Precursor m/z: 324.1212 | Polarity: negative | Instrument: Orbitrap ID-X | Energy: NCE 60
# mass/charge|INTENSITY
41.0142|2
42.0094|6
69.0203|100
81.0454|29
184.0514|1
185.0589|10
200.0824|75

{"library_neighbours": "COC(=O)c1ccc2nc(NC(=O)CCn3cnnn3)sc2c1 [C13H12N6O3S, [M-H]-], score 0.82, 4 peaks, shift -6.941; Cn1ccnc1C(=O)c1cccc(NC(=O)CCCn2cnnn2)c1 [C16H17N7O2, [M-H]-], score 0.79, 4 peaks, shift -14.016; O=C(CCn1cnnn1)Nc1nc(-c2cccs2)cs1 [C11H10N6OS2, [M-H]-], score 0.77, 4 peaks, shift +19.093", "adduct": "[M-H]-", "neutral_mass": "325.1287", "formula": "C15H15N7O2", "precursor_ion": "C15H14N7O2-", "fragments": "200.0824 C11H10N3O-; 81.0454 C4H5N2-; 69.0203 CHN4-", "rdbe": "12", "groups": "amide; ketone; benzene ring; imidazole", "smiles": "Cn1ccnc1C(=O)c1ccc(NC(=O)CCn2cnnn2)cc1"}
